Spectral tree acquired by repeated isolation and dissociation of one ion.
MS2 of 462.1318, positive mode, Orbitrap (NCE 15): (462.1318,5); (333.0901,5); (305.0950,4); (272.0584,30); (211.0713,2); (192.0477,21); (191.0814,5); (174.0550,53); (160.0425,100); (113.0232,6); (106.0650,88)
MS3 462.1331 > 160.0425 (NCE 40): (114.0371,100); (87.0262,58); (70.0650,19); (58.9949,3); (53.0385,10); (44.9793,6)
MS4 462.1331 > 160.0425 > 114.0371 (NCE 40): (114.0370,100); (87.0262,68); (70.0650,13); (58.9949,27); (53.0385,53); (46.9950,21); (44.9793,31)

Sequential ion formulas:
C21H24N3O7S+ -(C15H14N2O5)-> C6H10NO2S+ -(CH2O2)-> C5H8NS+
Q: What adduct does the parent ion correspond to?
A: [M+H]+
Q: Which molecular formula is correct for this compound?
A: C21H23N3O7S
Q: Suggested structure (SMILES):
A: C(OC(=O)C1N2C(=O)C(NC(=O)C(N)c3ccccc3)C2SC1(C)C)c1oc(=O)oc1C
Q: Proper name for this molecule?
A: Lenampicillin
